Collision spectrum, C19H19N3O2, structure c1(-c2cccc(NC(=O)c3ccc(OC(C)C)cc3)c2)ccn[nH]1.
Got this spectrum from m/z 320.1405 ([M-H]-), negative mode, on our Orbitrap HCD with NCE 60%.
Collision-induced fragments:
m/z: 276.077; intensity: 1000
m/z: 248.071; intensity: 230
m/z: 184.051; intensity: 62
m/z: 206.084; intensity: 39
m/z: 92.026; intensity: 38
m/z: 41.998; intensity: 38
m/z: 247.063; intensity: 27
m/z: 93.034; intensity: 26
m/z: 234.079; intensity: 22
